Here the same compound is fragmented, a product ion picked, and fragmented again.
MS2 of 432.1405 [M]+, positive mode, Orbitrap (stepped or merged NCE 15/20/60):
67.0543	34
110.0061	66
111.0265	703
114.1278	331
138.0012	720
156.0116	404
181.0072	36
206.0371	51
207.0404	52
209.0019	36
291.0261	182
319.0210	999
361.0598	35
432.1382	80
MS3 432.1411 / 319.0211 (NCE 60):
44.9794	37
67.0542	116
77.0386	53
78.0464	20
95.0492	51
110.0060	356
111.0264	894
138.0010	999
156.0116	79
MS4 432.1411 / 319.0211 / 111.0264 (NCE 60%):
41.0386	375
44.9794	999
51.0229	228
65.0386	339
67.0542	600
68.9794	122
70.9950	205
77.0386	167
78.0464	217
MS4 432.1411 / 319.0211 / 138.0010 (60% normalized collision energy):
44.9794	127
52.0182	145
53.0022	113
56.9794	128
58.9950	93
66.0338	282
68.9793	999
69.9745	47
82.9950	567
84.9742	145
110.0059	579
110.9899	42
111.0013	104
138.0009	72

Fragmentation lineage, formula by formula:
C21H26N3O3S2+, minus C7H15N gives C14H11N2O3S2+, minus C8H4N2O3S gives C6H7S+
C21H26N3O3S2+, minus C7H15N gives C14H11N2O3S2+, minus C8H7NO2S gives C6H4NOS+
Question: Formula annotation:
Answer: C21H26N3O3S2+
Question: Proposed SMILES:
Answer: CCC1CCCCN1C(=O)C[N+]1=C2C=CSC2C(=O)N(CCc2cccs2)C1=O
